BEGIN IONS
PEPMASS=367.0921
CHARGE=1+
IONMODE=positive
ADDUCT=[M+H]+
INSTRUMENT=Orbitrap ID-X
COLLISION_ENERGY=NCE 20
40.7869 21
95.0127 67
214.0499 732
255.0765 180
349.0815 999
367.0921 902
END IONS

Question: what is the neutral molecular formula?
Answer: C19H14N2O6
Question: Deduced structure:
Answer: O=C(Nc1ccc(O)c(C(=O)O)c1)c1cccc(NC(=O)c2ccco2)c1
